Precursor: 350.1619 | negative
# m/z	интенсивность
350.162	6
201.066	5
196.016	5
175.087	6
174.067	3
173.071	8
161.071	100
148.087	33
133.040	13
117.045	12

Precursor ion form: [M-H]-. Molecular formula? C19H21N5O2. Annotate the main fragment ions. 161.071 C9H9N2O-, 148.087 C8H10N3-, 133.040 C7H5N2O-. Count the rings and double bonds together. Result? 12. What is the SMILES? CCn1c(=O)n(CC(=O)Nc2cnc(CC3CC3)nc2)c2ccccc21. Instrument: Orbitrap ID-X. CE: NCE 45%.
